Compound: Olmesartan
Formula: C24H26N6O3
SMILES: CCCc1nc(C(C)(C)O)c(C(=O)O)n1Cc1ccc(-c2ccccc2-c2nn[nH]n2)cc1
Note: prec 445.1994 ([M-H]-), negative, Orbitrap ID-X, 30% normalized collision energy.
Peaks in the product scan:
strong, >30% at m/z 149.108; 167.118.
medium, 5-30% at m/z 109.077; 315.161; 343.167; 373.203; 401.209.
weak, <5% at m/z 287.154.
